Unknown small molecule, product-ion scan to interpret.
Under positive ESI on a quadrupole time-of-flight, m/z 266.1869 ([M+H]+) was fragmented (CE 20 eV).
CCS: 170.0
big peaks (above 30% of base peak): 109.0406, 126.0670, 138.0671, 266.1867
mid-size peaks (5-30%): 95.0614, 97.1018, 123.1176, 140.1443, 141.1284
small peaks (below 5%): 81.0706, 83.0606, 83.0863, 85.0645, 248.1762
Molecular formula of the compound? C14H23N3O2
Molecular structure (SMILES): Cn1nccc1C(=O)NCC1CCOC1C(C)(C)C
Assigned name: N-{[(2S,3R)-2-tert-butyloxolan-3-yl]methyl}-1-methyl-1H-pyrazole-5-carboxamide
